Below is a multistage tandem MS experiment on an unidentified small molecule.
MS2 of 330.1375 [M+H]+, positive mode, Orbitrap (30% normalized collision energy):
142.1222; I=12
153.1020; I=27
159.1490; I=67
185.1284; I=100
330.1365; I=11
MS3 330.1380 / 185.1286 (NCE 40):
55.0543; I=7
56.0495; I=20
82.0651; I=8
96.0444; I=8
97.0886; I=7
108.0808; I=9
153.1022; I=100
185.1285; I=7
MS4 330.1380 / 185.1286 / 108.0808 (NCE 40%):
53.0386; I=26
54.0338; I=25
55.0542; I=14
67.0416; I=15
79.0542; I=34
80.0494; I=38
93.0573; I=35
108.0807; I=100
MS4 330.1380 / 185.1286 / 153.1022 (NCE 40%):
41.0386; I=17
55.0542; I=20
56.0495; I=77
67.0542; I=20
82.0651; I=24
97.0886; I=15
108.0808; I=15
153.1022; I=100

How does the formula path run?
C15H22ClFN3O2+, minus C6H5ClFN gives C9H17N2O2+, minus C2H7NO2 gives C7H10N+
C15H22ClFN3O2+, minus C6H5ClFN gives C9H17N2O2+, minus CH4O gives C8H13N2O+
{"formula": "C15H21ClFN3O2", "smiles": "N1(CCOC)CCC(CNC(=O)Nc2ccc(F)c(Cl)c2)C1"}
